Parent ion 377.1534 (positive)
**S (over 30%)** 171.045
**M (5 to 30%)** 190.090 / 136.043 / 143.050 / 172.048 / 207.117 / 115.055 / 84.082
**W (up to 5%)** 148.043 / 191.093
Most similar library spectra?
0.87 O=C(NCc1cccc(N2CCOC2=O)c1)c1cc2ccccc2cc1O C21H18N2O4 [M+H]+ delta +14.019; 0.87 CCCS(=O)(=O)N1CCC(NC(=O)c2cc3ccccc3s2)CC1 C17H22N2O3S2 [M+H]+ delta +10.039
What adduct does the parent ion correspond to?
[M+H]+
What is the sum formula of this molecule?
C19H24N2O4S
Annotation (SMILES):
c12ccccc1ccc(C(=O)NC1CCN(S(=O)(=O)CCC)CC1)c2O
Instrument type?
Bruker timsTOF Pro 2
CE:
40 eV
Collision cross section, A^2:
187.1
